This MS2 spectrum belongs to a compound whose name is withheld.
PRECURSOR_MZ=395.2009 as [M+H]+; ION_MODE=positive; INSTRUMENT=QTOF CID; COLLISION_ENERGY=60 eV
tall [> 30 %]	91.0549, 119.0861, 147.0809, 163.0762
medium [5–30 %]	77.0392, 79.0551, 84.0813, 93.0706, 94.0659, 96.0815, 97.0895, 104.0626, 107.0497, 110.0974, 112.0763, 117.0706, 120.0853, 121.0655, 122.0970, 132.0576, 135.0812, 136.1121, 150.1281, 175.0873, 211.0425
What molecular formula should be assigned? C20H30N2O4S. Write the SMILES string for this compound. c1cc2c(cc1S(=O)(=O)N1CCCCC1C1CC(N)CCO1)CC(C)(C)O2. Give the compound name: 2-{1-[(2,2-dimethyl-2,3-dihydro-1-benzofuran-5-yl)sulfonyl]piperidin-2-yl}oxan-4-amine.
